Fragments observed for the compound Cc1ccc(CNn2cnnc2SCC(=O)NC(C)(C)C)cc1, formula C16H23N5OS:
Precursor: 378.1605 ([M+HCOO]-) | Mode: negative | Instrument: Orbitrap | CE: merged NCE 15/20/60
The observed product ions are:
44.9978   0.65; 60.9747   0.02; 98.9890   0.15 "C2HN3S-"; 99.9968   0.10 "C2H2N3S-"; 111.9968   0.05 "C3H2N3S-"; 113.9998   0.03 "C2H2N4S-"; 139.9916   0.15 "C4H2N3OS-"; 144.0481   0.06 "C6H10NOS-"; 213.0811   1.00 "C8H13N4OS-"; 219.0705   0.02 "C10H11N4S-"; 332.1550   0.42
